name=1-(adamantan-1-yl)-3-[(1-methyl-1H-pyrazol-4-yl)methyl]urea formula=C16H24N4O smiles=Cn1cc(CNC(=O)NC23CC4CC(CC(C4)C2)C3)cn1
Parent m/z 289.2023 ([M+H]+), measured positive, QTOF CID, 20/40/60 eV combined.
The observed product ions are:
<peak mz="289.2037" i="100"/>
<peak mz="83.0608" i="66"/>
<peak mz="135.1177" i="38"/>
<peak mz="95.0608" i="34"/>
<peak mz="138.0671" i="26"/>
<peak mz="207.1497" i="9"/>
<peak mz="93.0703" i="7"/>
<peak mz="107.0860" i="6"/>
<peak mz="79.0548" i="5"/>
<peak mz="91.0549" i="3"/>
<peak mz="77.0391" i="3"/>
CCS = 171.6
